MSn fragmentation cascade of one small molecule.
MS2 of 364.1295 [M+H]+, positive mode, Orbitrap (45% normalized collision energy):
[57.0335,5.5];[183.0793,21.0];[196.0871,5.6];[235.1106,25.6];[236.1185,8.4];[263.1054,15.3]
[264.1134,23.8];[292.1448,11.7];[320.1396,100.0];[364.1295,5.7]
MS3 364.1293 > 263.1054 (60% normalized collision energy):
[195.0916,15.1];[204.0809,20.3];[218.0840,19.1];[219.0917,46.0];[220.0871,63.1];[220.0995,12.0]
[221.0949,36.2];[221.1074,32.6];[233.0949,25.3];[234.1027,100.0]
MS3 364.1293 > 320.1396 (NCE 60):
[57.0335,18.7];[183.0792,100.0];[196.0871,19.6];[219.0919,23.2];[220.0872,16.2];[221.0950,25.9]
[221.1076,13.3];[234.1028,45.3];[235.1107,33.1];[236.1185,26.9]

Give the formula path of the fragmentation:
C20H18N3O4+ -(CO2)-> C19H18N3O2+
Formula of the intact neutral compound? C20H17N3O4. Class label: Camptothecins. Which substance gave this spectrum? 9-Aminocamptothecin. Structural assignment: CCC1(O)C(=O)OCc2c1cc1n(c2=O)Cc2cc3c(N)cccc3nc2-1.
